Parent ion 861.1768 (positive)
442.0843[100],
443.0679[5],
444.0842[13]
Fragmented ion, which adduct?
[2M+Na]+
Uncharged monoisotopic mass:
419.0940
MolecularFormula:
C22H17N3O4S
Instrument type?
Bruker timsTOF Pro 2
Energy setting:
60 eV
CCS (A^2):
276.4
